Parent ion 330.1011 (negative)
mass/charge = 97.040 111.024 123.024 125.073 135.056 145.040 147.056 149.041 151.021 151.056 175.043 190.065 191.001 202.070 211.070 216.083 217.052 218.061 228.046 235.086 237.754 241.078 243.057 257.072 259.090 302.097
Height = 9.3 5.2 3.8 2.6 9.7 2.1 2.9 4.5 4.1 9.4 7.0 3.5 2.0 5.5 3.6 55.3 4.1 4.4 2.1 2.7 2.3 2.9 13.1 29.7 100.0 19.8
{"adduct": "[M-H]-", "formula": "C15H14FN5O3", "fragments": "149.041 C9H6FO-; 123.024 C10H3-; 111.024 C9H3-", "groups": "amide; benzene ring; furan; aryl fluoride", "smiles": "Cc1c(CNC(=O)c2cn(CC(N)=O)nn2)oc2ccc(F)cc12", "instrument": "Bruker timsTOF Pro 2", "collision_energy": "20 eV", "ccs": "188.9"}
